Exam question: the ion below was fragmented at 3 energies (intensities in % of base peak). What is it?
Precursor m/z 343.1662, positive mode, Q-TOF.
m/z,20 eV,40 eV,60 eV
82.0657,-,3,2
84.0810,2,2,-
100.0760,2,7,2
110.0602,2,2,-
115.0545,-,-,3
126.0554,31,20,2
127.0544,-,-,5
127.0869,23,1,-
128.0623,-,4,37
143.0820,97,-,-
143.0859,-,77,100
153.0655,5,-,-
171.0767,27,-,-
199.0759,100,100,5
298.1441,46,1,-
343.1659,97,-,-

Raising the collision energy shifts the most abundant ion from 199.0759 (C13H11O2+) to 143.0859 (C11H11+).
Which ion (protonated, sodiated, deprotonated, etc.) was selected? [M+H]+
Top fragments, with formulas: 298.1441 C18H20NO3+, 199.0759 C13H11O2+, 171.0767 C7H11N2O3+, 143.0859 C11H11+, 143.0820 C6H11N2O2+, 128.0623 C10H8+, 127.0869 C6H11N2O+, 126.0554 C6H8NO2+
Based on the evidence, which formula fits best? C19H22N2O4
Please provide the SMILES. CCc1ccc(-c2ccc(C(=O)N3CCCC(O)(C(N)=O)C3)o2)cc1
